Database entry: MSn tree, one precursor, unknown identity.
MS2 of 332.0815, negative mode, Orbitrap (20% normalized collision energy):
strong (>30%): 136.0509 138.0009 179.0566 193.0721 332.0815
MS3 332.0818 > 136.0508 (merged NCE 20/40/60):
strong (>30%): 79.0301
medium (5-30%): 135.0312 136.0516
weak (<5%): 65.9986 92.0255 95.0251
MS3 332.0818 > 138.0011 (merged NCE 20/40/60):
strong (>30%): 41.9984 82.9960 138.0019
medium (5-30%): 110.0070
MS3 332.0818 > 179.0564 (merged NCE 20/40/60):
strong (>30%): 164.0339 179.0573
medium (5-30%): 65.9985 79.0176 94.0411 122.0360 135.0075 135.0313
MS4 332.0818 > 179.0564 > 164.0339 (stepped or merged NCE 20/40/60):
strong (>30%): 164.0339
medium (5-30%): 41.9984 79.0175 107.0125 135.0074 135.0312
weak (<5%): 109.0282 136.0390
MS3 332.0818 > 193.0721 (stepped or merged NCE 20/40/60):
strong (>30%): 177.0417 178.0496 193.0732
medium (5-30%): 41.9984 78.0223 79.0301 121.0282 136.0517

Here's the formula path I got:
C14H14N5O3S- -(C8H10N4O2)-> C6H4NOS-
C14H14N5O3S- -(C7H7NOS)-> C7H7N4O2- -(CH3)-> C6H4N4O2-
C14H14N5O3S- -(C6H5NOS)-> C8H9N4O2-
- Precursor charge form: [M-H]-
- Assigned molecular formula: C14H15N5O3S
- Translate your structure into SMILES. Cn1c(=O)c2c(ncn2CC(=O)NCc2ccsc2)n(C)c1=O
